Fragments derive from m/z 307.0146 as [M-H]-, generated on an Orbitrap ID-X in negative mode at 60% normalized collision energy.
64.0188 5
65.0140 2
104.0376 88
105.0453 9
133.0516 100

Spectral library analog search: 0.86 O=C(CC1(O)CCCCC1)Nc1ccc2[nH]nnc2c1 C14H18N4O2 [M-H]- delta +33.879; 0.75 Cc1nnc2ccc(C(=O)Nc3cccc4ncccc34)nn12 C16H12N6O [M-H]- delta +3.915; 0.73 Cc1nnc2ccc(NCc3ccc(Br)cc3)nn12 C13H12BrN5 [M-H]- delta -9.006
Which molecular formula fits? C13H10Cl2N4O
Loss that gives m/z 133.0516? C7H4Cl2O
Ring/double-bond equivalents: 10
Assigned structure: Oc1c(Cl)cc(Cl)cc1CNc1ccc2n[nH]nc2c1
